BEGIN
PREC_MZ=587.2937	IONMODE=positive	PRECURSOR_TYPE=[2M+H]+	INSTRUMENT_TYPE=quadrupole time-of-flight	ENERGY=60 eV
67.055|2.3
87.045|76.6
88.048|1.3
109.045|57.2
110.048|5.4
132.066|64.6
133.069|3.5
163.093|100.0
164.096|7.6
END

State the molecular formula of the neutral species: C16H20FNO3. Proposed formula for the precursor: C32H41F2N2O6+. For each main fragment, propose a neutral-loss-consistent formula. 132.066 C5H10NO3+; 87.045 C4H7O2+. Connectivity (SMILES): O=C(NC1(c2ccc(F)cc2)CCCC1)C1COCCO1.
